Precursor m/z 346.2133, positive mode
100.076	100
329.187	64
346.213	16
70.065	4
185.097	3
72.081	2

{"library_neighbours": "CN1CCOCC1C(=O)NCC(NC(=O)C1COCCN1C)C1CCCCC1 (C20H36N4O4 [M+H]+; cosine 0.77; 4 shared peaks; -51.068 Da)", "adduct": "[M+H]+", "neutral_mass": "345.2052", "candidate_formulas": "C10H29FN7O3P (+1.9 ppm), C19H27N3O3 (+2.3 ppm), C18H32ClNO3 (-3.0 ppm), C16H28F5NO (-8.9 ppm), C24H27NO (-9.4 ppm); 26 CHNOPSFCl formulas within 10 ppm", "formula": "C19H27N3O3", "fragments": "329.187 C19H25N2O3+; 100.076 C5H10NO+; 70.065 C4H8N+", "rdbe": "8", "smiles": "NC1CC2(CCN(C(=O)CN3CCOCC3)CC2)Oc2ccccc21", "instrument": "Bruker timsTOF Pro 2", "collision_energy": "20/40/60 eV combined", "ccs": "189.8"}
